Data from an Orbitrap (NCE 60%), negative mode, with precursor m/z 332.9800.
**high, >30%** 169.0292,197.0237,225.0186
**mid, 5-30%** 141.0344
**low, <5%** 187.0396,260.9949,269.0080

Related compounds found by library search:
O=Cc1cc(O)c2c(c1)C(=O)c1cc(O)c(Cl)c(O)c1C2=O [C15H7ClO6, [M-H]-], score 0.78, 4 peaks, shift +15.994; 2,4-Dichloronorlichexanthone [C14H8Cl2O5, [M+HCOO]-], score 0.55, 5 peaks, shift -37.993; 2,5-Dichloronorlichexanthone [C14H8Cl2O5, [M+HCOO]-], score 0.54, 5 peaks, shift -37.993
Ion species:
[M-H]-
Best-fit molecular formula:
C15H7ClO7
Into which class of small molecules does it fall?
Benzenoids > Anthracenes > Anthracenecarboxylic acids and derivatives
What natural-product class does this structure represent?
Polyketides > Polycyclic aromatic polyketides
Substructure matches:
carboxylic acid, ketone, phenol, benzene ring, aryl chloride
Proposed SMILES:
O=C(O)c1cc(O)c2c(c1)C(=O)c1cc(O)c(Cl)c(O)c1C2=O
What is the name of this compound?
2-chloroemodic acid
